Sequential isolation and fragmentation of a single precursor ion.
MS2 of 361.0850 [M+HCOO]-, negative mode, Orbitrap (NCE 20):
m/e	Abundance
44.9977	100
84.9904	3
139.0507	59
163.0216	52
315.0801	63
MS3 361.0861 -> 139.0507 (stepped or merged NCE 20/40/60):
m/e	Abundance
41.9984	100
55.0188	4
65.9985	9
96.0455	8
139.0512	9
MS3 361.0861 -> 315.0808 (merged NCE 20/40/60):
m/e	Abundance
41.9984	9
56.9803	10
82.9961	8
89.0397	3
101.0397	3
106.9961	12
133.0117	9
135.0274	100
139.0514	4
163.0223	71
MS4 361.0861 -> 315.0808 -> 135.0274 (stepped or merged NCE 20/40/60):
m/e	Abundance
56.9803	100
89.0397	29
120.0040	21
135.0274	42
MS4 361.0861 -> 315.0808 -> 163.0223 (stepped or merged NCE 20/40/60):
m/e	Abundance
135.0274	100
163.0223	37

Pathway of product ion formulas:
C17H17N2O5S- -(C11H10O3S)-> C6H7N2O2-
C17H17N2O5S- -(CH2O2)-> C16H15N2O3S- -(C8H8N2O3)-> C8H7S-
C17H17N2O5S- -(CH2O2)-> C16H15N2O3S- -(C7H8N2O2)-> C9H7OS-
From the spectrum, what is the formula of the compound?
C16H16N2O3S
What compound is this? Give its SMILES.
c1(C(=O)NCC(c2ccco2)c2cccs2)c(C)noc1C
